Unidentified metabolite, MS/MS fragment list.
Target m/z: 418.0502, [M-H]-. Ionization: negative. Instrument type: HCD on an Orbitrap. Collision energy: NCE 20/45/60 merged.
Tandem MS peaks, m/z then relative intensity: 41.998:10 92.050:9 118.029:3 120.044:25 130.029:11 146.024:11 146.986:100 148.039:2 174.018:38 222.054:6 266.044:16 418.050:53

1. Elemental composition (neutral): C18H11F6NO4
2. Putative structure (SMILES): O=C(Nc1ccc2c(c1)COC2=O)c1ccc(OC(F)(F)C(F)C(F)(F)F)cc1
